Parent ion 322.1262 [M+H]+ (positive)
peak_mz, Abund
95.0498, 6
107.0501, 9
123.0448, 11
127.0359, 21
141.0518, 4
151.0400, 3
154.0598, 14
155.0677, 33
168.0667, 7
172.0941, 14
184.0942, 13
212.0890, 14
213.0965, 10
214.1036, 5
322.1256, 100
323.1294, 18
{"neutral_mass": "321.1176", "formula": "C17H17F2NO3", "precursor_ion": "C17H18F2NO3+", "fragments": "212.0890 C11H12F2NO+; 172.0941 C9H12F2N+; 155.0677 C9H9F2+; 154.0598 C9H8F2+; 127.0359 C7H5F2+", "smiles": "C(NC(=O)COc1ccccc1O)C(C)c1ccc(F)cc1F", "instrument": "Bruker timsTOF Pro 2", "collision_energy": "20 eV", "ccs": "170.0"}
